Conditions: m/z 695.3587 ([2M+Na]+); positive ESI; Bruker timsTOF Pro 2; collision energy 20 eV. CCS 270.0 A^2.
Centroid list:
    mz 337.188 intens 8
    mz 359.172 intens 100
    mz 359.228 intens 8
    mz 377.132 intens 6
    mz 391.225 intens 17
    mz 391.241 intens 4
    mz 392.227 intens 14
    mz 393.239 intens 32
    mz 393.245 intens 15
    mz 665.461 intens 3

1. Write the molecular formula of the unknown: C21H24N2O2
2. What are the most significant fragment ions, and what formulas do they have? 359.172 C21H24N2NaO2+
